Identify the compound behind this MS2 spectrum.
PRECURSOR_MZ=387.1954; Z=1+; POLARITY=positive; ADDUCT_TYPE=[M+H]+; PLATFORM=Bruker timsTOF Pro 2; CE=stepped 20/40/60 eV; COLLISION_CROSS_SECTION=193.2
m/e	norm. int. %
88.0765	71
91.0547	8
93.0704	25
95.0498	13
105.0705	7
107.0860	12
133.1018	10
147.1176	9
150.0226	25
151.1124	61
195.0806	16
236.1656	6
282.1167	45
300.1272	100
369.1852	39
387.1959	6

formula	C18H30N2O5S
name	2-(3-hydroxyadamantan-1-yl)-N-[2-(morpholine-4-sulfonyl)ethyl]acetamide
smiles	O=C(CC12CC3CC(CC(O)(C3)C1)C2)NCCS(=O)(=O)N1CCOCC1
